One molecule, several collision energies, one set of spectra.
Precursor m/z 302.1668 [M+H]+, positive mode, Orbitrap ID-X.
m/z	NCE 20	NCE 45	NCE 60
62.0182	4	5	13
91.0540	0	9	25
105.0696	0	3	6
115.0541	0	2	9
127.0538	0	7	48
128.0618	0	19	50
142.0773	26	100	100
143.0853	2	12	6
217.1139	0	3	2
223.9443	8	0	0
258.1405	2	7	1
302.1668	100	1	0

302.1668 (C17H21FN3O+) is most intense at low collision energy but is overtaken by 142.0773 (C6H9FN3+) at high collision energy.
1. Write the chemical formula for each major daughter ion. 143.0853 C11H11+; 142.0773 C6H9FN3+; 128.0618 C5H7FN3+; 127.0538 C10H7+; 91.0540 C7H7+
2. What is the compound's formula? C17H20FN3O
3. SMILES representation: CCc1ncnc(NCC2(c3ccccc3)CC(O)C2)c1F
